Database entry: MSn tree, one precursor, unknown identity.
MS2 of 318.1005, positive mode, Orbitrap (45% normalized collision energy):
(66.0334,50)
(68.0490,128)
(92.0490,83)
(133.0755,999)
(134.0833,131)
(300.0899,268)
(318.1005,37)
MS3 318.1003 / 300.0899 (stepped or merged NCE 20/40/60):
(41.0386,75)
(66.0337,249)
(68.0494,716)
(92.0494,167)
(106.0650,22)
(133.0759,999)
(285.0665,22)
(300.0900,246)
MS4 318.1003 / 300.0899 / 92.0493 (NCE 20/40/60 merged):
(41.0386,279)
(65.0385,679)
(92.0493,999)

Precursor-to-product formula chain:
C16H17ClN3O2+, minus H2O gives C16H15ClN3O+, minus C10H9ClN2O gives C6H6N+
{"adduct": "[M+H]+", "formula": "C16H16ClN3O2", "smiles": "n1c(C(=O)Nc2ccc(OC)c(Cl)c2)cc(C)nc1C1CC1"}
